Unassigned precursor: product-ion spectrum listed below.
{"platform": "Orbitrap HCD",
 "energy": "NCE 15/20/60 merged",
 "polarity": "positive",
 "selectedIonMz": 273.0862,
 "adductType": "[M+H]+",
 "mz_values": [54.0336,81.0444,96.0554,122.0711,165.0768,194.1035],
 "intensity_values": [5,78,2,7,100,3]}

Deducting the [M+H]+ adduct from the precursor gives 273.0862 - 1.0073 = 272.0789 Da.
Within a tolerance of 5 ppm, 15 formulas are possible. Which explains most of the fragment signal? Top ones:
C9H13ClN6O2 +0.3 ppm, 100%
C8H13N6O3P +0.9 ppm, 100%
C9H12F4N2O3 +1.9 ppm, 96%
C8H21N2O2PS2 +2.6 ppm, 56%
C6H14ClFN6O3 -3.9 ppm, 56%
Fragment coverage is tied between C9H13ClN6O2 and C8H13N6O3P; the assignment is C9H13ClN6O2 (+0.3 ppm, RDBE 6).
The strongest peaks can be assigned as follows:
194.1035 C8H12N5O+, loss of CH2ClNO
165.0768 C7H9N4O+, loss of C2H5ClN2O
122.0711 C6H8N3+, loss of C3H6ClN3O2
Rough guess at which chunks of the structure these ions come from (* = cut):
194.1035 *CN(*)C(=O)NCc1cnc(C)nc1N
165.0768 *C(=O)NCc1cnc(C)nc1N
122.0711 *Cc1cnc(C)nc1N
We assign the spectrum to Nimustine, formula C9H13ClN6O2, SMILES Cc1ncc(CNC(=O)N(CCCl)N=O)c(N)n1.
